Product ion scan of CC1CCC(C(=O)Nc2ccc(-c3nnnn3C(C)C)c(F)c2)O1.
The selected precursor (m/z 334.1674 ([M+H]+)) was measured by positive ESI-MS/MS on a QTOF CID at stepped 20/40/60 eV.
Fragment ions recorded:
strong at m/z 292.122 [C13H15FN5O2+] / 249.104.
medium at m/z 137.052 / 334.168 [C16H21FN5O2+] / 85.066 [C5H9O+] / 180.069 [C7H7FN5+].
weak at m/z 152.063 / 162.048 / 117.046.
